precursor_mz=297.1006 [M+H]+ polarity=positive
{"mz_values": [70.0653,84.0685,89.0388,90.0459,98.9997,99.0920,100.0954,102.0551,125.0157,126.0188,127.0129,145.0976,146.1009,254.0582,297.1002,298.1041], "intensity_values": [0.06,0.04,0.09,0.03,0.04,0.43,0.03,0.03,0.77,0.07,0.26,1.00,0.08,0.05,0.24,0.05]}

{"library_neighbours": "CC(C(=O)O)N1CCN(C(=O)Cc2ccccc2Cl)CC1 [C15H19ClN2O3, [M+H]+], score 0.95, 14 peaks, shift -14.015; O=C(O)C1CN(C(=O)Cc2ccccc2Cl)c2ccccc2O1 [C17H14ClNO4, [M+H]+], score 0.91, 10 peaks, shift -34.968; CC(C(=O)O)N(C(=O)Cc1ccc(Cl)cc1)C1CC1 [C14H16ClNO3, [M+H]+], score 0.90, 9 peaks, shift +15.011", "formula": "C14H17ClN2O3", "fragments": "145.0976 C6H13N2O2+, 125.0157 C7H6Cl+, 99.0920 C5H11N2+", "smiles": "O=C(O)CN1CCN(C(=O)Cc2ccccc2Cl)CC1", "instrument": "Bruker timsTOF Pro 2", "collision_energy": "stepped 20/40/60 eV", "ccs": "168.3"}
